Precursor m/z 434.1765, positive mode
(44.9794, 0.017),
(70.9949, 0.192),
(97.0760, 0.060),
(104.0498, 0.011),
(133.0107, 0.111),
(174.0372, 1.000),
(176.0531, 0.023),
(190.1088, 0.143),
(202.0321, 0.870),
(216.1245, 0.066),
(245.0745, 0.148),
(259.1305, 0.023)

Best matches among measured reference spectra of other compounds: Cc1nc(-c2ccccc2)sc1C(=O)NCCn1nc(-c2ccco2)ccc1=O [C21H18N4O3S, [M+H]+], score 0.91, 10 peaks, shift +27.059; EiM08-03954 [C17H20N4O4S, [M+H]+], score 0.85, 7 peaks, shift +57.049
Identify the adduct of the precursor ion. [M+H]+
Identify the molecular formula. C22H23N7OS
What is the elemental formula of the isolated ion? C22H24N7OS+
Assigned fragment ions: 245.0745 C13H13N2OS+, 216.1245 C11H14N5+, 202.0321 C11H8NOS+, 190.1088 C9H12N5+, 174.0372 C10H8NS+, 97.0760 C5H9N2+
Any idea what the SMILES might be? Cc1cc(C)n(-c2cc(NCCNC(=O)c3sc(-c4ccccc4)nc3C)ncn2)n1
MS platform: Orbitrap ID-X
Energy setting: NCE 60
